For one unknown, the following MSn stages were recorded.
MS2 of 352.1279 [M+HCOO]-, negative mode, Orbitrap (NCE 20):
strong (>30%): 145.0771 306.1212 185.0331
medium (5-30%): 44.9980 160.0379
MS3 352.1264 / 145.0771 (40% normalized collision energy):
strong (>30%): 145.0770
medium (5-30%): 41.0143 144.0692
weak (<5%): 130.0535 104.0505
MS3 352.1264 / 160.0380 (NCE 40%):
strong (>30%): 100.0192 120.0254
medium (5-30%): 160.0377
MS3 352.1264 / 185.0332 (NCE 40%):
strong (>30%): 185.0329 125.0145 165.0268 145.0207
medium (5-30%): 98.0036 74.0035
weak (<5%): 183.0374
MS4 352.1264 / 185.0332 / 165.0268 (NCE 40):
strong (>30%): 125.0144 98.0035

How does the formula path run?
C17H17F3N3O2-, minus C8H8F3NO2 gives C9H9N2-
C17H17F3N3O2-, minus C9H13NO2 gives C8H4F3N2-, minus FH gives C8H3F2N2-
1. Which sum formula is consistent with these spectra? C16H16F3N3
2. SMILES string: Cc1cc(C)cc(NC(N)=Nc2ccccc2C(F)(F)F)c1
3. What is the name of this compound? 1A-116
